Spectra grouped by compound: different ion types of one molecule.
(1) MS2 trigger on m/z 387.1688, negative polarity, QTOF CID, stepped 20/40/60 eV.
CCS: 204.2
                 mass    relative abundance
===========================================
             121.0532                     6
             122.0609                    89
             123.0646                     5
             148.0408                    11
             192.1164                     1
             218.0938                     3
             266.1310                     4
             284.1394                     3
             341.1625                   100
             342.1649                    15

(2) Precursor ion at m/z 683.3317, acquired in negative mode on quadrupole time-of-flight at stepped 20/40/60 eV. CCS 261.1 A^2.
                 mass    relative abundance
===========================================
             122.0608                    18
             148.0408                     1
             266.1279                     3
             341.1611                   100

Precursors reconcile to 342.1706 from 387.1688 as [M+HCOO]-; 342.1695 from 683.3317 as [2M-H]-.
Molecular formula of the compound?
C18H22N4O3
What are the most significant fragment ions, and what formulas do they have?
from the [M+HCOO]- precursor, 341.1625 C18H21N4O3-, 284.1394 C16H18N3O2-, 266.1310 C16H16N3O-, 148.0408 C8H6NO2-, 122.0609 C7H8NO-
Output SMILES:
Cc1ccc(O)c(NC(=O)C2CCC(=O)N(C)C2c2cnn(C)c2)c1
